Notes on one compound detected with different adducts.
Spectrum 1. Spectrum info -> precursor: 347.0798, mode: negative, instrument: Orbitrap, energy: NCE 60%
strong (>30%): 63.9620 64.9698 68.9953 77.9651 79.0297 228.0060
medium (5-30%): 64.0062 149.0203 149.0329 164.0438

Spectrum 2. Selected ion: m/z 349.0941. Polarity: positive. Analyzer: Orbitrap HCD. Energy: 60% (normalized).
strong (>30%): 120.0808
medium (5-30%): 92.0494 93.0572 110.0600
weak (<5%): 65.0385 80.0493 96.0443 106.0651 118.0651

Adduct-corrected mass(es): 348.0871 from 347.0798 as [M-H]-; 348.0868 from 349.0941 as [M+H]+.
{"formula": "C13H15F3N4O2S", "fragments": "from the [M+H]+ precursor, 120.0808 C8H10N+, 106.0651 C7H8N+, 92.0494 C6H6N+", "smiles": "Cn1nc(C(F)(F)F)cc1S(=O)(=O)NCCCc1ccccn1"}
